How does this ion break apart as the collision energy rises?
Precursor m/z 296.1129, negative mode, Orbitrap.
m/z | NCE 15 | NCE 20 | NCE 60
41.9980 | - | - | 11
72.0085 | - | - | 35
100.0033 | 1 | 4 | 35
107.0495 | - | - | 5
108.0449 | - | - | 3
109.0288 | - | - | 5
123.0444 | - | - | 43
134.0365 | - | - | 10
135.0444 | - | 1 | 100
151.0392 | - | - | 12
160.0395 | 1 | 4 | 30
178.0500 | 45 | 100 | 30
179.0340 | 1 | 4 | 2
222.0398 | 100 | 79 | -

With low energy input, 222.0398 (C10H8NO5-) is the prominent product ion; with high energy input, 135.0444 (C8H7O2-) is.
ADDUCT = [M-H]-
FRAGMENTS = 222.0398 C10H8NO5-, 178.0500 C9H8NO3-, 160.0395 C9H6NO2-, 151.0392 C8H7O3-, 135.0444 C8H7O2-, 123.0444 C7H7O2-, 100.0033 C3H2NO3-, 72.0085 C2H2NO2-
FORMULA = C14H19NO6
SMILES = CC(C)(C)OC(=O)NC(Cc1ccc(O)c(O)c1)C(=O)O
